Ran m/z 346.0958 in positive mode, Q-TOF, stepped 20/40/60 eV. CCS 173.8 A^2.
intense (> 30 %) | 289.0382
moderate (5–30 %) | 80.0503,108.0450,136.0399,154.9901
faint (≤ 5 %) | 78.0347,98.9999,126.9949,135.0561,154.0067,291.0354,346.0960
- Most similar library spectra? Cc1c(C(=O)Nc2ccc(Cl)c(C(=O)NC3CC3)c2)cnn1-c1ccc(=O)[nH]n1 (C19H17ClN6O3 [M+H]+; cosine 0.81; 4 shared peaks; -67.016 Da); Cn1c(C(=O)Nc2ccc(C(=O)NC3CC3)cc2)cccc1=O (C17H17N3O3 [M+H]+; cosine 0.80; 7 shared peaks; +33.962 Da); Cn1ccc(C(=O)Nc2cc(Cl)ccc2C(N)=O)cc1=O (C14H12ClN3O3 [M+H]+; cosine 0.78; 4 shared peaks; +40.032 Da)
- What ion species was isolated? [M+H]+
- Possible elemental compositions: C17H16ClN3O3 (+1.5 ppm), C14H17ClFN3O4 (-1.8 ppm), C10H18F2N3O6P (-4.7 ppm); 85 CHNOPSFCl formulas within 10 ppm
- What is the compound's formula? C17H16ClN3O3
- Which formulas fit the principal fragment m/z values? 289.0382 C14H10ClN2O3+; 136.0399 C7H6NO2+; 80.0503 C5H6N+
- Top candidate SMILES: Cn1ccc(C(=O)Nc2ccc(C(=O)NC3CC3)c(Cl)c2)cc1=O
- What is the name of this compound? N-[3-chloro-4-(cyclopropylcarbamoyl)phenyl]-1-methyl-2-oxo-1,2-dihydropyridine-4-carboxamide
